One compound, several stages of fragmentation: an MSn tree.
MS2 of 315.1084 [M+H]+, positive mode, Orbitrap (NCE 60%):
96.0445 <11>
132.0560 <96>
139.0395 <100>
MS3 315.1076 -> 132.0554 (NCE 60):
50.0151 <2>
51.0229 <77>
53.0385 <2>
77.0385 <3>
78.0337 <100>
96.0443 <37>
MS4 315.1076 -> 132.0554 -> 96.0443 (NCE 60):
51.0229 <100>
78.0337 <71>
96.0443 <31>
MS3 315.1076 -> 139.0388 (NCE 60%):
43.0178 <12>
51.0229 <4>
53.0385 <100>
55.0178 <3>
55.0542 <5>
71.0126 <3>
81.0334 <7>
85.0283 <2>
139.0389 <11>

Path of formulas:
C15H15N4O4+ -(C8H9NO4)-> C7H6N3+
C15H15N4O4+ -(C8H8N4O)-> C7H7O3+
1. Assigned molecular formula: C15H14N4O4
2. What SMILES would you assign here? Cc1cc(=O)c(OCC(=O)NCc2nnc3ccccn23)co1
